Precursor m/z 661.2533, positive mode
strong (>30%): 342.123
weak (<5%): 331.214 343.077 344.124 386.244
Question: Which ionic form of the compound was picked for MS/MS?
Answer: [2M+Na]+
Question: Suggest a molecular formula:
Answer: C19H17N3O2
Question: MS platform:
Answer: Bruker timsTOF Pro 2
Question: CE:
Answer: 60 eV
Question: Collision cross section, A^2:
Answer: 256.1
